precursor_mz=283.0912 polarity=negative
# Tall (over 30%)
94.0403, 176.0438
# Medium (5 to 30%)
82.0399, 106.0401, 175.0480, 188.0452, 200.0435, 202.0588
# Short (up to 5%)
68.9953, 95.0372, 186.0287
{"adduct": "[M-H]-", "formula": "C11H11F3N6", "name": "4-methyl-2-[3-(1H-1,2,4-triazol-3-yl)azetidin-1-yl]-6-(trifluoromethyl)pyrimidine", "smiles": "n1c(C(F)(F)F)cc(C)nc1N1CC(c2nc[nH]n2)C1", "instrument": "Bruker timsTOF Pro 2", "collision_energy": "40 eV", "ccs": "189.7"}
